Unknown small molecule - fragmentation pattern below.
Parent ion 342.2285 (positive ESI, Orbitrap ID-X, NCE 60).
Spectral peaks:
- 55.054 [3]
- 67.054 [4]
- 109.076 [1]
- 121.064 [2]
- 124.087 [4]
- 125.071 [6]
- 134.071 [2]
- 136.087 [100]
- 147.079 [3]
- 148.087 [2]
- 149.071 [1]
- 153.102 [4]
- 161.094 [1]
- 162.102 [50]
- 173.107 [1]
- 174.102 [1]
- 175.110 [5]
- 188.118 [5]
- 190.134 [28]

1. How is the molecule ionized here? [M+H]+
2. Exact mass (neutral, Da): 341.2216
3. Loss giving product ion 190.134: C8H12N2O
4. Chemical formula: C19H27N5O
5. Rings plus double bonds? 9
6. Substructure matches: pyrrolidine; pyrimidine
7. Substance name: 2-(3-{[(6-tert-butylpyridazin-3-yl)oxy]methyl}pyrrolidin-1-yl)-5-ethylpyrimidine
8. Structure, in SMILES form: c1(C(C)(C)C)ccc(OCC2CCN(c3ncc(CC)cn3)C2)nn1
